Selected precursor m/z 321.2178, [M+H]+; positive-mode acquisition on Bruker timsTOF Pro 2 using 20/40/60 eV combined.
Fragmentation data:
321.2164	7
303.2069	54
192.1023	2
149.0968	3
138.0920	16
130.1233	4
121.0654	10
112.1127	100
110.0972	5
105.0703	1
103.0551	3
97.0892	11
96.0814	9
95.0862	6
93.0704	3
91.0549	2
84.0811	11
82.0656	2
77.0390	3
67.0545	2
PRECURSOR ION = C18H29N2O3+
FRAGMENTS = 303.2069 C18H27N2O2+, 138.0920 C8H12NO+, 112.1127 C7H14N+
FORMULA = C18H28N2O3
GROUPS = alcohol, urea, benzene ring, pyrrolidine
SMILES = CCOc1ccccc1CCNC(=O)N1CCCC1C(C)(C)O
